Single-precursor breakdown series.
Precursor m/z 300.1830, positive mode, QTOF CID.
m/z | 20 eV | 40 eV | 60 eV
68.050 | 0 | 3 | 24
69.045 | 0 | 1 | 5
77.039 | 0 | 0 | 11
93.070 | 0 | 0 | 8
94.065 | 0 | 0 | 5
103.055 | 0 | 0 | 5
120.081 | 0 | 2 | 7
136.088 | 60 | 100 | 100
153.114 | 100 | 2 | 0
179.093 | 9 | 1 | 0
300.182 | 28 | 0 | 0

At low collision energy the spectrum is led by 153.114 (C7H13N4+); at high energy, 136.088 (C7H10N3+) takes over.
Q: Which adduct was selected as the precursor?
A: [M+H]+
Q: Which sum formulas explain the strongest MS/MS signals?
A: 153.114 C7H13N4+; 136.088 C7H10N3+; 77.039 C6H5+; 68.050 C4H6N+
Q: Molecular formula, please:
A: C16H21N5O
Q: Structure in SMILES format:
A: Cc1nc2n(n1)CCCC2NC(=O)Nc1ccc(CC)cc1
